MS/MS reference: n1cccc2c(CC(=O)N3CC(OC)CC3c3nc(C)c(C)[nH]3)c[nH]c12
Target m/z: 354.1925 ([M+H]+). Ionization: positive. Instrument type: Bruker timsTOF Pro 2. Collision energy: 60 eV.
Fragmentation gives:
147.092 100 C9H11N2+
131.061 83 C8H7N2+
97.076 9 C5H9N2+
135.092 7 C8H11N2+
104.050 7 C7H6N+
123.092 6 C7H11N2+
146.084 5 C9H10N2+
159.055 5 C9H7N2O+
78.034 4 C5H4N+
145.077 3 C9H9N2+
70.066 3 C4H8N+
106.065 3 C7H8N+
Collision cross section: 177.3
